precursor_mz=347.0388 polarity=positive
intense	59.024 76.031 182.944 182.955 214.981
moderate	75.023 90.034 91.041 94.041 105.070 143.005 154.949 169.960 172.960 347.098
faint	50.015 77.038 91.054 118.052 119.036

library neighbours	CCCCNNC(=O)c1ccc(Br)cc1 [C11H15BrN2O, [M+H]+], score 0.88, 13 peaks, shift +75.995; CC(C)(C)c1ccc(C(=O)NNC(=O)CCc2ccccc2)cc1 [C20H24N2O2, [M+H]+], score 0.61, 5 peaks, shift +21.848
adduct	[M+H]+
formula	C16H15BrN2O2
fragments	214.981 C7H8BrN2O+; 182.955 C6H4BrN2+; 182.944 C7H4BrO+
groups	amide, benzene ring, aryl bromide
smiles	O=C(CCc1ccccc1)NNC(=O)c1ccccc1Br
instrument	Orbitrap ID-X, MSn scans merged into one pseudo-MS2
collision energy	stepped or merged NCE 15/20/40/60
